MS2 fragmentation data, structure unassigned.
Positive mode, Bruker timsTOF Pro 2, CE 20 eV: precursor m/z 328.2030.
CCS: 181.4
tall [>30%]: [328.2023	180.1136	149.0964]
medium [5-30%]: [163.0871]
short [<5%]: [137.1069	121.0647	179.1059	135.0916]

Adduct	[M+H]+
Precursor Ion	C19H26N3O2+
Formula	C19H25N3O2
Groups	methoxy, urea, benzene ring, pyridine
Smiles	CCC(NC(=O)NC(C)(C)c1ccccc1OC)c1ccncc1
Name	3-[2-(2-methoxyphenyl)propan-2-yl]-1-[1-(pyridin-4-yl)propyl]urea
